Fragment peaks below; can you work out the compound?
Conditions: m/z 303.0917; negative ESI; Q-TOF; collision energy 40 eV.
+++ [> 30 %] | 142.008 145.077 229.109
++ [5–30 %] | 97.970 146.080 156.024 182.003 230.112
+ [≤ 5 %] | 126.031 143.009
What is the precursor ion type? [M-H]-. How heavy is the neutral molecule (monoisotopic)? 304.0994. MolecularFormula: C14H16N4O2S. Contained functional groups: amide; thioether; benzene ring. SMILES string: n1nc(C)c(O)nc1SCC(=O)Nc1ccc(C)cc1C.
